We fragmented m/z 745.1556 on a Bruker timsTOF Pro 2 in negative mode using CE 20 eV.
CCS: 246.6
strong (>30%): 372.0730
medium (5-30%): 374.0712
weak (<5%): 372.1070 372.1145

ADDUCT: [2M-H]-
FORMULA: C16H15ClF3N3O2
PRECURSOR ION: C32H29Cl2F6N6O4-
